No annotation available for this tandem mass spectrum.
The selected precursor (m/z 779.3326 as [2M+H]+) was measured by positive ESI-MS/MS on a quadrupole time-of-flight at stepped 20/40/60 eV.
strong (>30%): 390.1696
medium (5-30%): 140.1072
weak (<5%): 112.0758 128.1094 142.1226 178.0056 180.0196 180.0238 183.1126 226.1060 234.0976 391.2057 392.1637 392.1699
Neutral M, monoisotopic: 389.1619. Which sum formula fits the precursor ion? C38H49Cl2N10O4+. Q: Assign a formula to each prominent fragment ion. 183.1126 C9H15N2O2+; 180.0196 C10H2N3O+; 140.1072 C8H14NO+. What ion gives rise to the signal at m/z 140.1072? C8H14NO+. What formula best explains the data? C19H24ClN5O2. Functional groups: amide, tertiary amine, benzene ring, piperidine, morpholine, aryl chloride. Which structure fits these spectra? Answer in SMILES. CC1CN(C2CCN(C(=O)c3cn(-c4cccc(Cl)c4)nn3)CC2)CCO1.
